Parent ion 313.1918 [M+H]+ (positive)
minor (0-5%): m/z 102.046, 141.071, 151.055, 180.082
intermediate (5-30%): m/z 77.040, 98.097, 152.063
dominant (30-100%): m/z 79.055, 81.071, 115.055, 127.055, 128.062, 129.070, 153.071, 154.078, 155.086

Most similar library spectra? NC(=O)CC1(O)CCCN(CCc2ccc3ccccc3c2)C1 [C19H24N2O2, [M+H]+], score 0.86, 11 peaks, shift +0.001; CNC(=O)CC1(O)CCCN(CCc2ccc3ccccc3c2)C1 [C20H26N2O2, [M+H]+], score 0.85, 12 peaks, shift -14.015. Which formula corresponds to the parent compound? C19H24N2O2. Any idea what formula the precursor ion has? C19H25N2O2+. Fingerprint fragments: 77.040 = phenyl. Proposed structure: O=C(NCCc1cccc2ccccc12)NCC1CCCC1O. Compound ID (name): 3-[(2-hydroxycyclopentyl)methyl]-1-[2-(naphthalen-1-yl)ethyl]urea. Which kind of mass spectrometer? Bruker timsTOF Pro 2. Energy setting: 60 eV. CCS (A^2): 167.4.
